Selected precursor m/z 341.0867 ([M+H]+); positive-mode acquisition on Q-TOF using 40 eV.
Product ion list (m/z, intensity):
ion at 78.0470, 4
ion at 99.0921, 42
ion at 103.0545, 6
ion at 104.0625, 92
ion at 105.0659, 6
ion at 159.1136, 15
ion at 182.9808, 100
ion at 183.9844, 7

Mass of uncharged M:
340.0786
Ion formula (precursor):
C15H22BrN2O2+
Annotated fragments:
182.9808 C8H8Br+, 104.0625 C8H8+, 99.0921 C5H11N2+
Which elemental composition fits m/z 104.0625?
C8H8+
For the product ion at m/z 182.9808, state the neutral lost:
C7H14N2O2
Best-fit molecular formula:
C15H21BrN2O2
What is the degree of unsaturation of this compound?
6
Can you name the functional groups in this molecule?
carboxylic acid; tertiary amine; benzene ring; piperazine; aryl bromide
Predicted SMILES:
N1(C(C)c2ccc(Br)cc2)CCN(CCC(=O)O)CC1
